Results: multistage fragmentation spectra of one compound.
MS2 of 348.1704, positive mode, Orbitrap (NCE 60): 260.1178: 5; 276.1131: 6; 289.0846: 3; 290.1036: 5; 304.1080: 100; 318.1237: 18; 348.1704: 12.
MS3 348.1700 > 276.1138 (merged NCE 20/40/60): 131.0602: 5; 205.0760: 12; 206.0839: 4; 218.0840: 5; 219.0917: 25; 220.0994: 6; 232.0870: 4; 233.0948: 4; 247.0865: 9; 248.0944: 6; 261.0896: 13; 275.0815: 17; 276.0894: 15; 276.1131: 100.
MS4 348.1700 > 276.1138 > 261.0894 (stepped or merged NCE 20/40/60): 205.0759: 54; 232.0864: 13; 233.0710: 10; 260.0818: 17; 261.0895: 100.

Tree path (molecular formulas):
C21H22N3O2+ -(C4H8O)-> C17H14N3O+ -(CH3)-> C16H11N3O+
- Which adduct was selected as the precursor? [M+H]+
- Give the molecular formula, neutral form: C21H21N3O2
- What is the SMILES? CCN(CC)c1ccc2cc(-c3nc4ccccc4n3C)c(=O)oc2c1
- Which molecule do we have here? Coumarin 30
